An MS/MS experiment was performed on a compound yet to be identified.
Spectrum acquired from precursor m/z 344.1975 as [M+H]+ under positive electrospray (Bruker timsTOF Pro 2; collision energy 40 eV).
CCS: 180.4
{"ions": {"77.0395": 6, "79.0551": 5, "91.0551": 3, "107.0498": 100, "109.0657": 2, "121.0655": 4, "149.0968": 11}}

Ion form [M+H]+; neutral M computed as 344.1975 - 1.0073 = 343.1902.
Accurate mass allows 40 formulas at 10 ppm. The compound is C19H25N3O3 (+1.8 ppm, 9 rings plus double bonds).
Product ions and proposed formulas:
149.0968 C10H13O+, loss of C9H13N3O2
121.0655 C8H9O+, loss of C11H17N3O2
107.0498 C7H7O+, loss of C12H19N3O2
79.0551 C6H7+, loss of C13H19N3O3
77.0395 C6H5+, loss of C13H21N3O3; phenyl
Conclusion: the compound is Cc1nnc(C23COCC2CN(Cc2ccccc2OC(C)C)C3)o1, formula C19H25N3O3.
